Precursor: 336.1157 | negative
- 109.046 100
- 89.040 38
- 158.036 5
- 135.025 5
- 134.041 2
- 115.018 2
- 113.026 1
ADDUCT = [M-H]-
FORMULA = C19H16FN3O2
SMILES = O=C(Cc1cccc(F)c1)Nc1cccc(-c2noc(C3CC3)n2)c1
NAME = N-[3-(5-cyclopropyl-1,2,4-oxadiazol-3-yl)phenyl]-2-(3-fluorophenyl)acetamide
INSTRUMENT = Bruker timsTOF Pro 2
COLLISION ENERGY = 60 eV
CCS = 189.9
